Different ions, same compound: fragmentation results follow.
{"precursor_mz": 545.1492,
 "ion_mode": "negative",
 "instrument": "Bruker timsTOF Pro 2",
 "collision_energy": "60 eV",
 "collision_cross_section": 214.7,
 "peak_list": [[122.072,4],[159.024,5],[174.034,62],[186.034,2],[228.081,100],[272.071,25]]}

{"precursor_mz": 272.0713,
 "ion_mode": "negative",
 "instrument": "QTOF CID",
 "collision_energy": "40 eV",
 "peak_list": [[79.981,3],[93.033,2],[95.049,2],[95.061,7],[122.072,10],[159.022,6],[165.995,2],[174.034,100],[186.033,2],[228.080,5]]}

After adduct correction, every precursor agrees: 273.0782 from 545.1492 as [2M-H]-; 273.0786 from 272.0713 as [M-H]-.
{"formula": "C10H15N3O4S", "fragments": "from the [M-H]- precursor, 228.080 C9H14N3O2S-; 174.034 C5H8N3O2S-; 159.022 C5H7N2O2S-; 95.061 C5H7N2-", "name": "1-[(1,2-dimethyl-1H-imidazol-4-yl)sulfonyl]pyrrolidine-3-carboxylic acid", "smiles": "C1C(C(=O)O)CCN1S(=O)(=O)c1cn(C)c(C)n1"}
